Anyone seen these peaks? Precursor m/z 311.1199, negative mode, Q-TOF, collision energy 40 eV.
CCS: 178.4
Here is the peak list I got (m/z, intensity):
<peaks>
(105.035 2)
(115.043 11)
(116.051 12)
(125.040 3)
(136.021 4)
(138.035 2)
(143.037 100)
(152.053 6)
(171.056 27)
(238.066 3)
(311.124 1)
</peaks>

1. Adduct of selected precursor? [M-H]-
2. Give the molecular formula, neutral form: C18H17FN2O2
3. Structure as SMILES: COc1ccc(CN(C)C(=O)c2c[nH]c3ccccc23)cc1F
